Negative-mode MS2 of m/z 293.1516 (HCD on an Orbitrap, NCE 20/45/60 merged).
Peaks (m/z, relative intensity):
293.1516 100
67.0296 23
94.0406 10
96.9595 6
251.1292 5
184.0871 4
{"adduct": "[M-H]-", "formula": "C16H18N6", "smiles": "CC(C)c1ccc2ncnc(NCc3nccc(N)n3)c2c1"}
